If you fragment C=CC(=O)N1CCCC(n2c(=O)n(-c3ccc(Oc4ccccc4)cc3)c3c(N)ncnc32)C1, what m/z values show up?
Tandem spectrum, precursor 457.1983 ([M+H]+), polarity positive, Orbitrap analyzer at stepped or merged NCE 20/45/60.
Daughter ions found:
data = [(55.0178, 11, "C3H3O+"), (56.0494, 5, "C3H6N+"), (84.0443, 3, "C4H6NO+"), (84.0805, 100, "C5H10N+"), (138.0910, 96, "C8H12NO+"), (150.0411, 7, "C5H4N5O+"), (226.0727, 4, "C11H8N5O+"), (227.0806, 7), (320.1143, 24, "C17H14N5O2+"), (457.1975, 32, "C25H25N6O3+")]
